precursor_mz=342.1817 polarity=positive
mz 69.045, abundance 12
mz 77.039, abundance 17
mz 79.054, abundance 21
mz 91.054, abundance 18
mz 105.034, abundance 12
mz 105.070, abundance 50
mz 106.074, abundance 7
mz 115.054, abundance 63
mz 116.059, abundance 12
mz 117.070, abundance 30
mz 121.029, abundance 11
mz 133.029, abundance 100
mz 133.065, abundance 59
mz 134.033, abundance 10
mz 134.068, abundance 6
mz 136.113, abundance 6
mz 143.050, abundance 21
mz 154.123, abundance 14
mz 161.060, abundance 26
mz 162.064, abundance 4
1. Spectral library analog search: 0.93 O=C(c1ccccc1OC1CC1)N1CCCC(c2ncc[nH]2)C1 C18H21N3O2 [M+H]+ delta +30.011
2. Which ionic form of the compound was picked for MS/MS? [M+H]+
3. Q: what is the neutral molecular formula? C19H23N3O3
4. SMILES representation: O=C(NC1CC(Cn2cccn2)CC1O)c1ccccc1OC1CC1
5. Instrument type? Bruker timsTOF Pro 2
6. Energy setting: 40 eV
7. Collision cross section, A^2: 181.5
